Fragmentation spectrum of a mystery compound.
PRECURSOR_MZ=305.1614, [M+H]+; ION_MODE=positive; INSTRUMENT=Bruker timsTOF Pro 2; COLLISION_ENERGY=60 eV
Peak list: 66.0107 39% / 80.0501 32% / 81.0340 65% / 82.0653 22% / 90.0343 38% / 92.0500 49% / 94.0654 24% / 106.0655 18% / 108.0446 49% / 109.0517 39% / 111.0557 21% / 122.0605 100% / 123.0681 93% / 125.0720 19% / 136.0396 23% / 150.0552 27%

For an [M+H]+ ion, the uncharged species has mass 305.1614 - 1.0073 = 304.1541 Da.
Of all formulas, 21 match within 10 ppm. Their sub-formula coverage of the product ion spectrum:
C15H20N4O3 +1.9 ppm, 100%
C9H21N8O2P +5.3 ppm, 100%
C13H19F3N4O +10.0 ppm, 100%
C10H18F2N8O -10.0 ppm, 100%
Coverage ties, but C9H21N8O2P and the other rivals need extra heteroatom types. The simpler C15H20N4O3 is right (+1.9 ppm; RDBE 8).
Major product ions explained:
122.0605 C7H8NO+, loss of C8H13N3O2
108.0446 C6H6NO+, loss of C9H15N3O2
92.0500 C6H6N+, loss of C9H15N3O3
90.0343 C6H4N+, loss of C9H17N3O3
81.0340 C5H5O+, loss of C10H16N4O2
Interpreted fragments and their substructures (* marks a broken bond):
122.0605 *c1cc(C)nc(OC)c1
92.0500 *c1cc(*)nc(C)c1
90.0343 *c1cc(*)nc(C)c1
Best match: COc1cc(C(=O)N2CCC3C(C2)NC(=O)N3C)cc(C)n1 [C15H20N4O3]
